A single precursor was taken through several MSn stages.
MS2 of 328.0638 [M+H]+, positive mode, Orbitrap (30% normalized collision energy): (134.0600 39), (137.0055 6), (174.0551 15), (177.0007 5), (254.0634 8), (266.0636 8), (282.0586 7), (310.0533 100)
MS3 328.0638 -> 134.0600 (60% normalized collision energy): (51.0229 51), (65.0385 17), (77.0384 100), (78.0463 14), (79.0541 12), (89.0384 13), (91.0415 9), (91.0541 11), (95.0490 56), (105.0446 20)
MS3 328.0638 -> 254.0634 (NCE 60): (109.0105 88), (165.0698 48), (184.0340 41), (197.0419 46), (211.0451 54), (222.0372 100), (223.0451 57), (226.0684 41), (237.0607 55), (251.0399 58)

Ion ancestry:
C17H14NO4S+ -(C9H6O3S)-> C8H8NO+
C17H14NO4S+ -(C2H2O3)-> C15H12NOS+
FORMULA: C17H13NO4S
SMILES: Cn1c(=O)c(Sc2ccccc2C(=O)O)c(O)c2ccccc21
